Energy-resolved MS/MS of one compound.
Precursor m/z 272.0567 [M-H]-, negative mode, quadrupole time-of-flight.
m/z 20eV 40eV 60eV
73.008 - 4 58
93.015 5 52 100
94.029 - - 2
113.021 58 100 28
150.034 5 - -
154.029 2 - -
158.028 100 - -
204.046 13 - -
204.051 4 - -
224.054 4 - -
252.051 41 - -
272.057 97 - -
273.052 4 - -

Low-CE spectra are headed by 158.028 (C6H8NO2S-); high-CE spectra are headed by 93.015 (C6H2F-).
FRAGMENTS: 252.051 C12H11FNO2S-, 204.046 C11H7FNO2-, 158.028 C6H8NO2S-, 113.021 C6H3F2-, 93.015 C6H2F-, 73.008 C6H-
FORMULA: C12H13F2NO2S
SMILES: C1(O)(CNC(=O)c2cccc(F)c2F)CCSC1
